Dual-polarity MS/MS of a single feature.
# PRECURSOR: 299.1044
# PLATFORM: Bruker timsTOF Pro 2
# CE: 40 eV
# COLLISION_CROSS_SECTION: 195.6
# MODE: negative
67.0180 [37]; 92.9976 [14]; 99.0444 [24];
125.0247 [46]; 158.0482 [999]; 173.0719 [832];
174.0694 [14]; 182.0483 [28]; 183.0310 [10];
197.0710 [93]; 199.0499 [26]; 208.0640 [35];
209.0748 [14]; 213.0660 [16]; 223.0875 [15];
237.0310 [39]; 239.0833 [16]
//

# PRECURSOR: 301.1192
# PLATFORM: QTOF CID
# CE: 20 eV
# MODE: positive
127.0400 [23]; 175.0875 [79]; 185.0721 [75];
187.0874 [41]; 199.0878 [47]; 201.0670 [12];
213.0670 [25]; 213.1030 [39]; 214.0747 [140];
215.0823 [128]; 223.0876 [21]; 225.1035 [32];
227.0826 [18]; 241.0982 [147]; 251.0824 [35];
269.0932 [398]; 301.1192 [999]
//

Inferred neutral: 300.1117 from 299.1044 as [M-H]-; 300.1119 from 301.1192 as [M+H]+
- Provide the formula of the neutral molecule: C16H16N2O4
- For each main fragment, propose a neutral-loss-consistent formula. from the [M+H]+ precursor, 269.0932 C15H13N2O3+; 241.0982 C14H13N2O2+; 215.0823 C12H11N2O2+; 214.0747 C12H10N2O2+; 175.0875 C10H11N2O+
- Give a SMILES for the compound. COC(=O)C1CC1C(=O)Nc1cccc2c(=O)n(C)ccc12
